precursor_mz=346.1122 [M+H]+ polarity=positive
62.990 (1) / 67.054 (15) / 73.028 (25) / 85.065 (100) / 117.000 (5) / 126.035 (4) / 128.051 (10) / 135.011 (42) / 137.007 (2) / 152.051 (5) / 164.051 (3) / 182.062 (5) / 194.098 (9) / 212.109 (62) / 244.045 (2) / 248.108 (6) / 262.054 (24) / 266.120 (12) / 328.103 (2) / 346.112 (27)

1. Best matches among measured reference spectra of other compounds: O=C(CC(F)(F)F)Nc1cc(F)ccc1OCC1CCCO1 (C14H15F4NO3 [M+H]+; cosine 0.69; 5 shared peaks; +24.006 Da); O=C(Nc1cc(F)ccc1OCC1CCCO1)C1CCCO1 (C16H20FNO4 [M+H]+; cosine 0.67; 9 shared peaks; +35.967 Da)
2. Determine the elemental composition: C15H20FNO5S
3. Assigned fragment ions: 212.109 C11H15FNO2+, 135.011 C4H7O3S+, 85.065 C5H9O+
4. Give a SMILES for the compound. CS(=O)(=O)CCC(=O)Nc1cc(F)ccc1OCC1CCCO1
5. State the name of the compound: N-{5-fluoro-2-[(oxolan-2-yl)methoxy]phenyl}-3-methanesulfonylpropanamide
6. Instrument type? Bruker timsTOF Pro 2
7. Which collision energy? 20/40/60 eV combined
8. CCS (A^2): 176.5
